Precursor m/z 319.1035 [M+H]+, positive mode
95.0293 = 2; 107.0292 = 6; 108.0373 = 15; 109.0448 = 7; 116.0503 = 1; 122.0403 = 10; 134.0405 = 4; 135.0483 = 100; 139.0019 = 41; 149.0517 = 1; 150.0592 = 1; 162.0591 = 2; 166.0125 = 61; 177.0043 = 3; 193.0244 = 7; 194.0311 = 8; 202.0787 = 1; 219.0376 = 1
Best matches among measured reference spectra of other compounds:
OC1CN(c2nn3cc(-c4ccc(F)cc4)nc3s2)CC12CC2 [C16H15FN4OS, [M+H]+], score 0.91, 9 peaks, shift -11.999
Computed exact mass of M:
318.0951
Write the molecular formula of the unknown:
C15H15FN4OS
Rings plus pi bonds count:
10
Common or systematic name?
1-cyclopropyl-2-{[6-(4-fluorophenyl)imidazo[2,1-b][1,3,4]thiadiazol-2-yl]amino}ethan-1-ol
Report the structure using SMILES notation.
OC(CNc1nn2cc(-c3ccc(F)cc3)nc2s1)C1CC1
MS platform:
Bruker timsTOF Pro 2
Which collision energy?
60 eV
